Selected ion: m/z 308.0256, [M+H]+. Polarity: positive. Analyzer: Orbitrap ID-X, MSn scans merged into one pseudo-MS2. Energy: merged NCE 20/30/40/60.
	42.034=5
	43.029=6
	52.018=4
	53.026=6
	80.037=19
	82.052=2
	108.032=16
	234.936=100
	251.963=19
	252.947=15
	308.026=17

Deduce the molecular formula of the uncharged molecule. C9H14IN3O. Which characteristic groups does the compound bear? amide, pyrazole. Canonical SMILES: Cn1cc(I)c(C(=O)NC(C)CC)n1.
